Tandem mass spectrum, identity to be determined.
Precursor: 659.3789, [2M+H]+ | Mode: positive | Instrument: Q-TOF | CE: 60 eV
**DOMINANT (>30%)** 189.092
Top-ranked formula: C17H23N5O2. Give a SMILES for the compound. COc1ccc2oc(C(C)NCc3nnnn3C(C)C)c(C)c2c1.
